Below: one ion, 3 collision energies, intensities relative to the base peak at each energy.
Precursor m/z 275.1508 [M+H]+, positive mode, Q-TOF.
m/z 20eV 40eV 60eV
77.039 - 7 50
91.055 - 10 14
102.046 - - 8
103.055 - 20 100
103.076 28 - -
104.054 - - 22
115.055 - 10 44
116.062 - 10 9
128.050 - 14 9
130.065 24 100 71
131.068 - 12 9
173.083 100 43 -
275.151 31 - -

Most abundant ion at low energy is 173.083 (C9H9N4+); at high energy it is 103.055 (C8H7+).
Q: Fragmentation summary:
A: 173.083 C9H9N4+; 103.076 C5H11O2+; 103.055 C8H7+; 91.055 C7H7+; 77.039 C6H5+
Q: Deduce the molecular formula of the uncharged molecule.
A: C14H18N4O2
Q: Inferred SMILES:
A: CCOCC(O)Cn1nnnc1C=Cc1ccccc1
